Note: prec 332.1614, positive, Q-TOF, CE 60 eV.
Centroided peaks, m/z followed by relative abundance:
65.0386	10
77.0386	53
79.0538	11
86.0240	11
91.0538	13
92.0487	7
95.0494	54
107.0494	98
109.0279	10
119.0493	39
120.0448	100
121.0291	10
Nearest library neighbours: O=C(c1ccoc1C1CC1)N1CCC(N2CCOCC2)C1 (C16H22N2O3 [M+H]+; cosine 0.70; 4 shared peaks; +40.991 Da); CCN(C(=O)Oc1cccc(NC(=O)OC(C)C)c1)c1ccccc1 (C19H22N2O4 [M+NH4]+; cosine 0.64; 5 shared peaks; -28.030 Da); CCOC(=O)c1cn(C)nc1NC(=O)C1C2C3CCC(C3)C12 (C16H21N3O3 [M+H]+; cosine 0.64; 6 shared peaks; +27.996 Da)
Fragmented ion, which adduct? [M+H]+
Monoisotopic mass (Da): 331.1532
Provide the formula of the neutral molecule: C17H21N3O4
Tentative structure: Cc1cc(C)n(Cc2ccc(C(=O)NC3(CC(=O)O)CCC3)o2)n1
